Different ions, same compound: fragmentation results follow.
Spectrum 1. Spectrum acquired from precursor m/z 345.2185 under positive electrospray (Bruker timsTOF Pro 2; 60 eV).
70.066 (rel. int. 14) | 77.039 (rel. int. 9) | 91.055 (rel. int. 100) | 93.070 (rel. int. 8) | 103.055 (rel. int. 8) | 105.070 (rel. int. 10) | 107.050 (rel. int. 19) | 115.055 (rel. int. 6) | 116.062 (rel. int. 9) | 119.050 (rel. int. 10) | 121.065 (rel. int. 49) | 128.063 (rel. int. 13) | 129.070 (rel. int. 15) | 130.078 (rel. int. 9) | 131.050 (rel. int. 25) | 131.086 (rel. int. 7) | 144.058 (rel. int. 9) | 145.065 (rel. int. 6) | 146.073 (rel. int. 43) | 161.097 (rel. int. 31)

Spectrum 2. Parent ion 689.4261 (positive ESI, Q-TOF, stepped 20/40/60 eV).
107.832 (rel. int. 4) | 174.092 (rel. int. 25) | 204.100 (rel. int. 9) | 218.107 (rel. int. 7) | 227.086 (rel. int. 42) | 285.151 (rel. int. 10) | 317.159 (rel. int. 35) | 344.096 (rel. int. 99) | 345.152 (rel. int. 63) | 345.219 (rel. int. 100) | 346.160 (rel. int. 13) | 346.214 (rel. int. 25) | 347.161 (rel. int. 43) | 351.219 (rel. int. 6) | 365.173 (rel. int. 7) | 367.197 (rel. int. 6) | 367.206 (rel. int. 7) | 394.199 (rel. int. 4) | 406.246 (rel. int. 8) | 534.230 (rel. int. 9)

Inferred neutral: 344.2112 from 345.2185 as [M+H]+; 344.2094 from 689.4261 as [2M+H]+
Formula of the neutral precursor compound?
C20H28N2O3
Assigned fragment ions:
from the [2M+H]+ precursor, 345.219 C20H29N2O3+; 174.092 C11H12NO+
Exam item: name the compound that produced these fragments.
2-(2-methoxyphenyl)-N-{[2-(prop-1-en-2-yl)oxolan-3-yl]methyl}pyrrolidine-1-carboxamide
Which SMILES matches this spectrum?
C=C(C)C1OCCC1CNC(=O)N1CCCC1c1ccccc1OC
